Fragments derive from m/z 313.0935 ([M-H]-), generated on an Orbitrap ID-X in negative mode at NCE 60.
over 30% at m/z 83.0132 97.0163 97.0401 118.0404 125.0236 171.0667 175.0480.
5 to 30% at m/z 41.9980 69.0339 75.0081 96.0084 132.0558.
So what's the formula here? C15H14N4O4
Report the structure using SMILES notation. Cc1cc(=O)c(OCC(=O)NCc2nnc3ccccn23)co1
